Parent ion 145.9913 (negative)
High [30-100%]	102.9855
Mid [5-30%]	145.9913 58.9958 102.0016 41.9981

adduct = [M-H]-
candidate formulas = C4H5NO3S (-3.0 ppm)
formula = C4H5NO3S
precursor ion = C4H4NO3S-
fragments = 102.9855 C3H3O2S-; 102.0016 C3H4NOS-; 58.9958 C2H3S-; 41.9981 CNO-
diagnostic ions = 41.9981 = cyanate
class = Organic acids and derivatives > Carboxylic acids and derivatives > Amino acids, peptides, and analogues
smiles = O=C1NC(C(=O)O)CS1
name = Procysteine
instrument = Orbitrap ID-X, MSn scans merged into one pseudo-MS2
collision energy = stepped or merged NCE 20/30/40/60
